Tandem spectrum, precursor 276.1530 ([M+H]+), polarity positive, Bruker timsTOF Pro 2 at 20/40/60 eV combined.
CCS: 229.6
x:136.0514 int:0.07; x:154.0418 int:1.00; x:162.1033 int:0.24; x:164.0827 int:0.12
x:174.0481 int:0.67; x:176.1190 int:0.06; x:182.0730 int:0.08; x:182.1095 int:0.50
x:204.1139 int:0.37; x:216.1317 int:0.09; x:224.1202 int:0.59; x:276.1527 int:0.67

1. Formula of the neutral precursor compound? C12H19F2N3O2
2. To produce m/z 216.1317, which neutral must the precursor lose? C2H4O2
3. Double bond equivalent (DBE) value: 4
4. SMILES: n1[nH]c(C)c(NC(=O)C(OC)C(C)CC)c1C(F)F
5. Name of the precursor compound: N-[3-(difluoromethyl)-5-methyl-1H-pyrazol-4-yl]-2-methoxy-3-methylpentanamide
